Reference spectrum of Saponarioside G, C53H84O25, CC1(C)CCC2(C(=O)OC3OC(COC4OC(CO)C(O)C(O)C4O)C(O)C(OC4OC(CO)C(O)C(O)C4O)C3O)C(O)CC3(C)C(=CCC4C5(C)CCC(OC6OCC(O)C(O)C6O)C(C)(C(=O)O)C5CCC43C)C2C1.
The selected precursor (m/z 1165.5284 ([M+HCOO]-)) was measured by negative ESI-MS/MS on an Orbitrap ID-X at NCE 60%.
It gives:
59.0135 32
71.0135 100
85.0292 19
89.0240 49
101.0240 14
113.0242 11
